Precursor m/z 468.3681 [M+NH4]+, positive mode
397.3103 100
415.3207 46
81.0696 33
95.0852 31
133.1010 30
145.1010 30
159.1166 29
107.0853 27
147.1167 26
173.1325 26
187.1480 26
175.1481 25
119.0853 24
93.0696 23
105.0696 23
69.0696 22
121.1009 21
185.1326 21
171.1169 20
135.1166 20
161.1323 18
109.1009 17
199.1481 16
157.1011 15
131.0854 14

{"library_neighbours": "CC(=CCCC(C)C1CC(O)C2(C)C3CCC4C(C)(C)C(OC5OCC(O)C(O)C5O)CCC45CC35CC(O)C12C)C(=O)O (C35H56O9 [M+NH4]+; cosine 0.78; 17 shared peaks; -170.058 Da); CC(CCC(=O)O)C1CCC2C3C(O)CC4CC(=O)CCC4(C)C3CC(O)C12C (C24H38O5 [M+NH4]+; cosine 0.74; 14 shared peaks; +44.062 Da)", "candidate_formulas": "C27H46O5 (-0.6 ppm), C28H47FOS (+2.5 ppm), C28H50S2 (-2.5 ppm), C28H42N4O (-3.5 ppm), C25H45F3O3 (+4.9 ppm); 15 CHNOPSFCl formulas within 5 ppm", "formula": "C27H46O5", "rdbe": "5", "class": "Lipids and lipid-like molecules > Steroids and steroid derivatives > Bile acids, alcohols and derivatives", "smiles": "CCC1C(O)C2C(CC(O)C3(C)C(C(C)CC(C)C(=O)O)CCC23)C2(C)CCC(O)CC12", "instrument": "Orbitrap ID-X", "collision_energy": "stepped or merged NCE 15/20/60"}
